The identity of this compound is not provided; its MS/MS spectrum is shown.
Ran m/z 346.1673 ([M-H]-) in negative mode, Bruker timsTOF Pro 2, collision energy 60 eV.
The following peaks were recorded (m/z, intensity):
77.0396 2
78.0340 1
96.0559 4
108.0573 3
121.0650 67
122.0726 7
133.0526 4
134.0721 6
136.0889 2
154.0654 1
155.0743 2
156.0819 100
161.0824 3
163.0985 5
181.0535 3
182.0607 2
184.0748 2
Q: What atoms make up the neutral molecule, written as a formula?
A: C20H21N5O
Q: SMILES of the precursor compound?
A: O=C(c1c[nH]cc1Cc1ccccc1)N1CCn2c(nnc2C2CC2)C1
